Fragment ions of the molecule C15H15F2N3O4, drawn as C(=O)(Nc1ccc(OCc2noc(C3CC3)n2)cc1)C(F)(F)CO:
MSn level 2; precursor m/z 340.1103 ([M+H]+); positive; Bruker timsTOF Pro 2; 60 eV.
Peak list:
- > 30 %: 92.0497 104.0495 108.0451 119.0607 120.0447 134.0441 135.0551 147.0553 162.0672 163.0744
- 5–30 %: 69.0342 80.0495 96.0449 118.0527 122.0608 123.0555 129.0449 134.0716 145.0395 174.0672
Ion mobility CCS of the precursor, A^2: 248.3
